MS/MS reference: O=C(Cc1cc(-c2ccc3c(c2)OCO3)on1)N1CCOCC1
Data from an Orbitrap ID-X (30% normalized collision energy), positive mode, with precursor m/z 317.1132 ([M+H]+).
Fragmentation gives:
70.0287:8[C3H4NO+] 88.0756:100[C4H10NO+] 114.0550:27[C5H8NO2+] 147.0440:8 149.0233:27 174.0547:8[C10H8NO2+] 202.0500:52[C11H8NO3+] 220.0607:13 230.0450:45[C12H8NO4+] 317.1135:49[C16H17N2O5+]
